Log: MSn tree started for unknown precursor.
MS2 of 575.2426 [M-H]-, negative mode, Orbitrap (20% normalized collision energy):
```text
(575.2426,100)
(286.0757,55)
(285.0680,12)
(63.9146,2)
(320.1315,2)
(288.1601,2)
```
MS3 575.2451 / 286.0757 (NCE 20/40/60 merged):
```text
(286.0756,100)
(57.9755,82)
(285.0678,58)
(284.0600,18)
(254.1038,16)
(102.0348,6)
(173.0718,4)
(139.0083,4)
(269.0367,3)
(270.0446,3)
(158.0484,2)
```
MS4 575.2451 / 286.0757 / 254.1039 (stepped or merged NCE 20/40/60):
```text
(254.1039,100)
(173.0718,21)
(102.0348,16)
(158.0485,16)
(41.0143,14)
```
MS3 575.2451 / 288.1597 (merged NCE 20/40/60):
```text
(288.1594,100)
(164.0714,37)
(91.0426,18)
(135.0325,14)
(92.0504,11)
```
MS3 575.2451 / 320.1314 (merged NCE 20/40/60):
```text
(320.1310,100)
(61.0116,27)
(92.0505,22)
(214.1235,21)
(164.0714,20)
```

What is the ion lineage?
C30H35N6O4S-, minus C17H23NO3 gives C13H12N5OS-, minus S gives C13H12N5O-
C30H35N6O4S-, minus C13H13N5OS gives C17H22NO3-
C30H35N6O4S-, minus C13H13N5O gives C17H22NO3S-
- What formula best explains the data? C30H36N6O4S
- Please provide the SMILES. CCOC(=O)c1cccc(NC(=O)CCCCCCCSc2nnc(Cc3nn(C)c(=O)c4ccccc34)n2C)c1
- What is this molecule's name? IL-15-IN-1
